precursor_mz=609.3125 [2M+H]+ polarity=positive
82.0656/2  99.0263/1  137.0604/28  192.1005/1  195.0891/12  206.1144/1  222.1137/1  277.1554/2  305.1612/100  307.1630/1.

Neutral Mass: 304.1535
Formula: C15H20N4O3
Rdbe: 8
Smiles: CCc1oc(C(=O)N2CCC(O)(Cn3ccnn3)C2)cc1C
Instrument: Bruker timsTOF Pro 2
Collision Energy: 20/40/60 eV combined
Ccs: 233.2
